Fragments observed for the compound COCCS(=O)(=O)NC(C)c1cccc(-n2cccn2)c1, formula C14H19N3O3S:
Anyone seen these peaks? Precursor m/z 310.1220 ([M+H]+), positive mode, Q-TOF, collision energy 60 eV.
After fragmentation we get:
77.039; 100 C6H5+ / 91.054; 40 C7H7+ / 103.054; 96 C8H7+ / 115.054; 60 / 116.050; 20 C8H6N+ / 117.057; 31 C8H7N+ / 117.070; 55 / 118.065; 21 C8H8N+ / 127.055; 53 / 128.055; 34 / 129.058; 51 / 130.066; 63 / 143.073; 70 / 144.080; 74 / 145.079; 20 / 154.066; 20 C11H8N+ / 155.061; 34 C10H7N2+ / 156.068; 53 / 169.077; 27 C11H9N2+ / 171.092; 35 C11H11N2+
CCS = 164.7
